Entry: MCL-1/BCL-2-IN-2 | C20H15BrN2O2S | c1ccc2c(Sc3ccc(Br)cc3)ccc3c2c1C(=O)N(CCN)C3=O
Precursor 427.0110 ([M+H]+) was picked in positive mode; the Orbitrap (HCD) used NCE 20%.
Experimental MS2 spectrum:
Large, > 30 %:
409.985 [C20H13BrNO2S+]
Medium, 5–30 %:
237.060 238.063
Small, ≤ 5 %:
427.013 [C20H16BrN2O2S+]
